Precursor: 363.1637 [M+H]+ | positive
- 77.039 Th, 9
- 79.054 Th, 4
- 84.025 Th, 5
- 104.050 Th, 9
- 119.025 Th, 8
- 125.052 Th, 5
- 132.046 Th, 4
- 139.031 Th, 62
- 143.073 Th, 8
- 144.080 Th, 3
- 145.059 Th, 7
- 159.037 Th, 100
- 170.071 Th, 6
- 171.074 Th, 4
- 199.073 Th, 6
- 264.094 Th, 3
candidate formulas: C18H20F2N4O2 (+2.7 ppm), C13H18F4N8 (-7.3 ppm), C10H28ClN6O4P (-9.4 ppm); 78 CHNOPSFCl formulas within 10 ppm
formula: C18H20F2N4O2
smiles: Cc1ccc(C(=O)NCC2CC2)cc1NC(=O)c1ccnn1CC(F)F
instrument: Bruker timsTOF Pro 2
collision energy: 60 eV
ccs: 190.7
